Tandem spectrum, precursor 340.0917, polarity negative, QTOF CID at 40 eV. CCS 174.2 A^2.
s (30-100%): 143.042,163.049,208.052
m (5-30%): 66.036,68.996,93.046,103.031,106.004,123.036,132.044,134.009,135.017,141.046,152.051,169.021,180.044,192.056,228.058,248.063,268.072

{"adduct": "[M-H]-", "neutral_mass": "341.0987", "precursor_ion": "C15H13F3N3O3-", "formula": "C15H14F3N3O3", "rdbe": "9", "groups": "carboxylic acid, amide, benzene ring, pyrazole, trifluoromethyl", "smiles": "CCn1ncc(C(=O)NCc2cccc(C(=O)O)c2)c1C(F)(F)F"}
